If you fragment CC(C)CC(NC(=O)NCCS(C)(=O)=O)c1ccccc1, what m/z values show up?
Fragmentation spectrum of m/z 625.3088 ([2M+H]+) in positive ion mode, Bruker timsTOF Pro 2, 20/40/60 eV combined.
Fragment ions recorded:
124.0439 | 100.0 / 91.0551 | 15.1 / 105.0709 | 13.0 / 147.1155 | 8.0 / 167.0463 | 2.8 / 91.0581 | 2.4
